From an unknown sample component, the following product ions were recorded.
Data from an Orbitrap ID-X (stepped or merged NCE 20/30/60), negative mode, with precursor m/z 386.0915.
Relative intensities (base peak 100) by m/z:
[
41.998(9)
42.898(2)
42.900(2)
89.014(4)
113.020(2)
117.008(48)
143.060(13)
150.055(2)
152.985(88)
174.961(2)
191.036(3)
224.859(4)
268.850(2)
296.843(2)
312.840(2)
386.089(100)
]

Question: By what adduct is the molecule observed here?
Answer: [M-H]-
Question: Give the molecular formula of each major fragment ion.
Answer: 41.998 CNO-
Question: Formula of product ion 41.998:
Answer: CNO-
Question: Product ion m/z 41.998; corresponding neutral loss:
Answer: C18H17ClN2O3
Question: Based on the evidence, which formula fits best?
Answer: C19H18ClN3O4
Question: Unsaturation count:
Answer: 12
Question: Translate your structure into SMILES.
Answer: O=C1Nc2nc(Cl)ccc2C2(CCN(C(=O)OCc3ccccc3)CC2)O1
